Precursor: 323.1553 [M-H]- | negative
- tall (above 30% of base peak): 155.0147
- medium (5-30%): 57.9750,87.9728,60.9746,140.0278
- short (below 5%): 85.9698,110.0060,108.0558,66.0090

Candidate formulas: C23H20N2 (-0.2 ppm), C16H30Cl2O2 (+0.9 ppm), C15H24N4O2S (+1.8 ppm), C13H29N2O3PS (-3.3 ppm), C12H23ClF2N6 (-4.6 ppm); 16 CHNOPSFCl formulas within 5 ppm
Formula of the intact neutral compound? C15H24N4O2S
Structure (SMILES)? c1(C2CC2)nc([S+]([O-])CC(=O)NC2CCCC(C)C2C)n[nH]1
Instrument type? Orbitrap ID-X
Collision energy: NCE 60
